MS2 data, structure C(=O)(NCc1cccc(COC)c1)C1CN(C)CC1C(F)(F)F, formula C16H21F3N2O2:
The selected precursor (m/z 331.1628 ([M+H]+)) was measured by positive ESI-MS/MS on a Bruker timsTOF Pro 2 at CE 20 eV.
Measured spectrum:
# s above 30% of base peak
331.163,299.137
# m 5-30%
105.070,279.131,135.081
# w below 5%
152.069,180.064
